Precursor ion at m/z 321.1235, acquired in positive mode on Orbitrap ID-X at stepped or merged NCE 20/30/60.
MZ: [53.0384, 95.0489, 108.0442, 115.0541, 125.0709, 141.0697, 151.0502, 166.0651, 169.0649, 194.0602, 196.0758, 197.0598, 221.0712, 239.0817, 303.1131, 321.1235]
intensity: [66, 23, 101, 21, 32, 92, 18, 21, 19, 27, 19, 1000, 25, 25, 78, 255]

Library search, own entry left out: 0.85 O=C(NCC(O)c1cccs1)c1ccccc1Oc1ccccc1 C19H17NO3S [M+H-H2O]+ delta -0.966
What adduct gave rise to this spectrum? [M+H]+
Neutral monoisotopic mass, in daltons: 320.1161
Possible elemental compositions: C19H16N2O3 (+0.4 ppm), C11H18ClFN6O2 (-0.5 ppm), C17H18F2N2S (+1.1 ppm), C8H21FN4O6S (-1.1 ppm), C15H20F3O2P (+2.9 ppm); 28 CHNOPSFCl formulas within 5 ppm
Elemental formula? C19H16N2O3
Which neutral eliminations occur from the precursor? H2O (water) to 303.1131
In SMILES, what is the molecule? Cc1ccc(C=NNC(=O)c2ccccc2Oc2ccccc2)o1
